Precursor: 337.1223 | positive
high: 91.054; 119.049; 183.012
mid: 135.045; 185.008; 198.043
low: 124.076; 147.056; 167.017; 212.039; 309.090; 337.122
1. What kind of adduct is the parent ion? [M+H]+
2. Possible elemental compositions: C16H20N2O4S (+1.9 ppm), C10H20ClF3N4O3 (-7.7 ppm), C11H18F2N6O2S (-8.9 ppm); 78 CHNOPSFCl formulas within 10 ppm
3. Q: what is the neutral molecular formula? C16H20N2O4S
4. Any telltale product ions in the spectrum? 91.054 = benzyl/tropylium
5. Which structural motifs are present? amide; sulfonamide; benzene ring
6. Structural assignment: O=C(NC1CN(S(=O)(=O)c2cccc3c2OCC3)C1)C1CCC1
7. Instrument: Bruker timsTOF Pro 2
8. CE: 40 eV
9. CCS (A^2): 175.2
